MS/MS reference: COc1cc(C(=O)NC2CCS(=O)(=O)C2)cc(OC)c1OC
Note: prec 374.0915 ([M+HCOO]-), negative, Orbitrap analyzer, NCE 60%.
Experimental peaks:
63.9619 100 O2S-
78.9853 57 CH3O2S-
44.9977 13
41.9980 10 CNO-
166.0627 5
64.9697 3 HO2S-
153.0550 3 C8H9O3-
236.0919 3 C12H14NO4-
